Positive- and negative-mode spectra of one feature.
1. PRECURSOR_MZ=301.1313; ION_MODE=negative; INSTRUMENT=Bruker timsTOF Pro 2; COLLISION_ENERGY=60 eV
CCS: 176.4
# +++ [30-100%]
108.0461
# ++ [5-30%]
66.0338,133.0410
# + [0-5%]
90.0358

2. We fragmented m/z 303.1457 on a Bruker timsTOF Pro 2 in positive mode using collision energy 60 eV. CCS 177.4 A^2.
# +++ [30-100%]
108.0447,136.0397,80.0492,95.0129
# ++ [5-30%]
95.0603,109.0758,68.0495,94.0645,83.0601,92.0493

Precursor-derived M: 302.1386 from 301.1313 as [M-H]-; 302.1384 from 303.1457 as [M+H]+.
formula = C15H18N4O3
fragments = from the [M-H]- precursor, 133.0410 C7H5N2O-; 108.0461 C6H6NO-; 66.0338 C4H4N-
smiles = Cc1nc(O)ccc1C(=O)NC1CCOC1c1cnn(C)c1
name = 6-hydroxy-2-methyl-N-[(2R,3S)-2-(1-methyl-1H-pyrazol-4-yl)oxolan-3-yl]pyridine-3-carboxamide
